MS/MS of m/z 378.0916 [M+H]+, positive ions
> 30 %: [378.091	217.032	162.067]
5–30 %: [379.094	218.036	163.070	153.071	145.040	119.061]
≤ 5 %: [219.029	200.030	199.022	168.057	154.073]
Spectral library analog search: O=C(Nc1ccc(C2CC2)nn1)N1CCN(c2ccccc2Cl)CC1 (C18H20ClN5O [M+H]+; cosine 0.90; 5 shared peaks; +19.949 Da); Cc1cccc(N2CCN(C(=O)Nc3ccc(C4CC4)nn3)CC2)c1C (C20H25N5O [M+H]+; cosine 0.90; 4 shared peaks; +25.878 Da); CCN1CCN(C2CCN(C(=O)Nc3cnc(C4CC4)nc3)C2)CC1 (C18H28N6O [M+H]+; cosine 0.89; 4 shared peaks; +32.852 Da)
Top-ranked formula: C20H15N3O3S
Give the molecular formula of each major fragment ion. 217.032 C12H9O2S+, 162.067 C8H8N3O+, 153.071 C12H9+, 145.040 C8H5N2O+, 119.061 C7H7N2+
Tentative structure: O=S(=O)(Nc1nnc(-c2ccccc2)o1)c1ccccc1-c1ccccc1
Which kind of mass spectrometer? Bruker timsTOF Pro 2
Which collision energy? 20 eV
Collision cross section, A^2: 180.5
